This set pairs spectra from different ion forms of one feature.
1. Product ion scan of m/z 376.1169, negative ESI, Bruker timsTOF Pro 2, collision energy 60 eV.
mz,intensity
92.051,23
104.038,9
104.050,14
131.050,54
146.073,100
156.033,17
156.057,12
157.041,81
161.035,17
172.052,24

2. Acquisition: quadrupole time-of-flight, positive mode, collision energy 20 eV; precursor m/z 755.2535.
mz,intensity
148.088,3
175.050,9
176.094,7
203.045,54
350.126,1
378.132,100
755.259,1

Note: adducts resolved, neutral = 377.1242 from 376.1169 as [M-H]-, 377.1231 from 755.2535 as [2M+H]+.
- What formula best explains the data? C18H15N7O3
- Fragment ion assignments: from the [2M+H]+ precursor, 378.132 C18H16N7O3+; 203.045 C10H7N2O3+; 176.094 C8H10N5+; 175.050 C9H7N2O2+
- Structure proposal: Cc1ccc(NC(=O)Cn2c(=O)[nH]c3ccccc3c2=O)cc1-n1cnnn1
